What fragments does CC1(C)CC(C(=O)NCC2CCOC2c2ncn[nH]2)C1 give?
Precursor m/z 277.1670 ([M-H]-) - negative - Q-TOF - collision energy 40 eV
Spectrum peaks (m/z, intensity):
intense (30-100%) | 108.0574 [C5H6N3-]; 126.0927 [C7H12NO-]; 167.0942 [C7H11N4O-]
moderate (5-30%) | 96.0208 [C3H2N3O-]; 120.0568 [C6H6N3-]; 138.0673 [C6H8N3O-]; 221.1047 [C10H13N4O2-]
